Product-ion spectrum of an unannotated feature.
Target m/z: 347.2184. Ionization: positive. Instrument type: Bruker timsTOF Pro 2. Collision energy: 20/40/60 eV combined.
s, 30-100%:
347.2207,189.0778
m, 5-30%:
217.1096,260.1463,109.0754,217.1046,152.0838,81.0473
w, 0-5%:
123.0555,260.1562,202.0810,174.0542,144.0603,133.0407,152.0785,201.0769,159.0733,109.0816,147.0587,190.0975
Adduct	[M+H]+
Precursor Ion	C17H27N6O2+
Fragments	260.1463 C13H18N5O+, 123.0555 C6H7N2O+, 109.0754 C6H9N2+
Formula	C17H26N6O2
Rdbe	8
Smiles	CCn1nccc1CN(C)C(=O)c1nn(C)cc1CN1CCC(O)C1
